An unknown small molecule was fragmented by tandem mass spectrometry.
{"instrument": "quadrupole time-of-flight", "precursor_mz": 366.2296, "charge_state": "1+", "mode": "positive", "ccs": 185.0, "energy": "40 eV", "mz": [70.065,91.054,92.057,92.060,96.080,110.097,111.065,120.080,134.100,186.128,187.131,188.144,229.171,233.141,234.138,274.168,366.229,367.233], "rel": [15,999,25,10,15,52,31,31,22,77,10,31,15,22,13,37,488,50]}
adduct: [M+H]+
formula: C21H27N5O
smiles: O=C(C1CCc2nncn2C1)N1CCC2(CCN(Cc3ccccc3)C2)C1
